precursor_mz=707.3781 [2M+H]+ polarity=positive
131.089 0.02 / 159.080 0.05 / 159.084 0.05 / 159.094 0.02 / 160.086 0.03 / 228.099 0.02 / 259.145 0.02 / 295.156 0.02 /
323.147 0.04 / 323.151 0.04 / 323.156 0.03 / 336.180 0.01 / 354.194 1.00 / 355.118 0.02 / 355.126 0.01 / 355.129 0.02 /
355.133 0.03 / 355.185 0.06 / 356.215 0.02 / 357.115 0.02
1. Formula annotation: C19H23N5O2
2. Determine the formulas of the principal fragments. 354.194 C19H24N5O2+; 323.151 C18H19N4O2+; 159.080 C11H11O+
3. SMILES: CNC(=O)C1Cn2c(C)nnc2CN1C(=O)c1ccc2c(c1)CCCC2
4. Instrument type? Bruker timsTOF Pro 2
5. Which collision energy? 20/40/60 eV combined
6. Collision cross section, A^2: 269.2
